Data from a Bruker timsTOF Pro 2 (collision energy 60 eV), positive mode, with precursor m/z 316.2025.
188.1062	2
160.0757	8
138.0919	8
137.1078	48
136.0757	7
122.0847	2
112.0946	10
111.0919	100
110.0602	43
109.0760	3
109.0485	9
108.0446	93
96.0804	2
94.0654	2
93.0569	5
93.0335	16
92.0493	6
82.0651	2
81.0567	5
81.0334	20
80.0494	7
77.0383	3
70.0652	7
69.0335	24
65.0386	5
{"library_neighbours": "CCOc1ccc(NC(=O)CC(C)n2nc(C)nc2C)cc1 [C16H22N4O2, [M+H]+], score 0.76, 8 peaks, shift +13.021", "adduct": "[M+H]+", "formula": "C18H25N3O2", "fragments": "137.1078 C8H13N2+, 111.0919 C6H11N2+, 110.0602 C6H8NO+, 108.0446 C6H6NO+, 69.0335 C4H5O+", "groups": "amide; benzene ring; pyrazole", "smiles": "CCOc1ccc(NC(=O)CC(C)n2nc(C)c(C)c2C)cc1", "name": "N-(4-ethoxyphenyl)-3-(3,4,5-trimethyl-1H-pyrazol-1-yl)butanamide"}
